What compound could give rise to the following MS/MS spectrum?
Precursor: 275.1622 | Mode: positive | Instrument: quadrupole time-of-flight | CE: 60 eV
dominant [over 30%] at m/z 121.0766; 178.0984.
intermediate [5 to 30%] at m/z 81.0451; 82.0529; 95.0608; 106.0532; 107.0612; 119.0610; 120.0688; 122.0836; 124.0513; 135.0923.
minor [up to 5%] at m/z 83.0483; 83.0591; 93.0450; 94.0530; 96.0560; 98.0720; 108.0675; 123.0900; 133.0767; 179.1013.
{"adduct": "[M+H]+", "precursor_ion": "C13H19N6O+", "formula": "C13H18N6O", "rdbe": "8", "smiles": "Cn1nccc1NC(=O)NCC1CCn2ccnc2C1", "name": "1-({5H,6H,7H,8H-imidazo[1,2-a]pyridin-7-yl}methyl)-3-(1-methyl-1H-pyrazol-5-yl)urea"}
